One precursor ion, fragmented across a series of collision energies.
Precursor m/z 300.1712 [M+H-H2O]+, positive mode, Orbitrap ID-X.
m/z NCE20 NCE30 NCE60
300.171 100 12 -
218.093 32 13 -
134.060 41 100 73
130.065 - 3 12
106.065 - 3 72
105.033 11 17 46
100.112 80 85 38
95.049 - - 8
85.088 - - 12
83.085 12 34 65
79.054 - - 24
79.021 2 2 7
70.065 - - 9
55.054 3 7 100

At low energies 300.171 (C17H22N3O2+) dominates the spectrum; 55.054 (C4H7+) does so at high energies.
Q: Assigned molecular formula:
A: C17H23N3O3
Q: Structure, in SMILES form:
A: Cc1noc(-c2ccccc2)c1NC(=O)NC(C)(C)C(C)(C)O
